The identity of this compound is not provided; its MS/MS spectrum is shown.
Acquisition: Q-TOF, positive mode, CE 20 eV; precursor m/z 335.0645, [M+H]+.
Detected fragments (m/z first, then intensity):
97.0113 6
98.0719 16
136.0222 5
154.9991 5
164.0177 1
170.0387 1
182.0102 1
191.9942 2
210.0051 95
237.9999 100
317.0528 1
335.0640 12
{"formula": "C14H14N4O2S2", "smiles": "Cc1cc(NC(=O)CSCc2cc(-c3cccs3)on2)[nH]n1", "name": "N-(3-methyl-1H-pyrazol-5-yl)-2-({[5-(thiophen-2-yl)-1,2-oxazol-3-yl]methyl}sulfanyl)acetamide"}
